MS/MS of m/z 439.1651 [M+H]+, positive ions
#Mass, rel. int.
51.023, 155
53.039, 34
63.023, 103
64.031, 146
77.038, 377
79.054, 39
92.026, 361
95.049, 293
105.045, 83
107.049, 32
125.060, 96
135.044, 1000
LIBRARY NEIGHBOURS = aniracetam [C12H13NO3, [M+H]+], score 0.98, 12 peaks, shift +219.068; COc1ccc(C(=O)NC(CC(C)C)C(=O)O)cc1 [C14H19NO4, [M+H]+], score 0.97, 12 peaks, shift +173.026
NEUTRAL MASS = 438.1580
FORMULA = C27H22N2O4
RDBE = 18
SMILES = COc1ccc(C(=O)NN2C(=O)C3C4c5ccccc5C(C)(c5ccccc54)C3C2=O)cc1
INSTRUMENT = Orbitrap ID-X, MSn scans merged into one pseudo-MS2
COLLISION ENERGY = stepped or merged NCE 15/20/40/60
